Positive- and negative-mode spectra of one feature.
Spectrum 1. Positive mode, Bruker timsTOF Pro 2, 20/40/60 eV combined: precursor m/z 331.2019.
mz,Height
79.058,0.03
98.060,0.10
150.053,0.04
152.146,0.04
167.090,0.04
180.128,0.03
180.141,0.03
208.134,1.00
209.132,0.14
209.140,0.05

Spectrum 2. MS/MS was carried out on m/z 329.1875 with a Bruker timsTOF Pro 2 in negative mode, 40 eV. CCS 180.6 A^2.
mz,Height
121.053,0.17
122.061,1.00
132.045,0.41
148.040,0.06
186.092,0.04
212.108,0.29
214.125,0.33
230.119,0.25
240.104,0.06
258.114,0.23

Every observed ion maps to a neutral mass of 330.1946 from 331.2019 as [M+H]+, 330.1948 from 329.1875 as [M-H]-.
Write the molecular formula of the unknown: C19H26N2O3
What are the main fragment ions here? from the [M-H]- precursor, 230.119 C14H16NO2-; 214.125 C14H16NO-; 212.108 C14H14NO-; 132.045 C8H6NO-; 122.061 C7H8NO-
Best-matching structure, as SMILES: Cc1ccc(O)c(NC(=O)C2CCCCC2C(=O)N2CCCC2)c1
